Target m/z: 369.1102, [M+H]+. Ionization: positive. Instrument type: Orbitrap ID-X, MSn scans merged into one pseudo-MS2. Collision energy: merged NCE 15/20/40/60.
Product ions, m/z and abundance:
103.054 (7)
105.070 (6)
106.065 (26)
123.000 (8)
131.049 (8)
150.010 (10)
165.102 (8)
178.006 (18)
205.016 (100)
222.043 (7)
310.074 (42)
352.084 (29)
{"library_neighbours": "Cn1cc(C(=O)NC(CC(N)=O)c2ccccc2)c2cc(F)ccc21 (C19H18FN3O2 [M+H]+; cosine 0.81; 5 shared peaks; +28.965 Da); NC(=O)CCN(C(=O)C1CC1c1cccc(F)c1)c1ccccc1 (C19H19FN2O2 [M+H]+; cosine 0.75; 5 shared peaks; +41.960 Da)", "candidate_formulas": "C14H17ClF4N4O (+0.6 ppm), C19H17ClN4O2 (-2.9 ppm), C12H21F5N2OS2 (+3.7 ppm); 73 CHNOPSFCl formulas within 5 ppm", "formula": "C19H17ClN4O2", "neutral_losses": "H3N (ammonia) to 352.084", "smiles": "NC(=O)CC(NC(=O)c1cn[nH]c1-c1ccccc1Cl)c1ccccc1"}
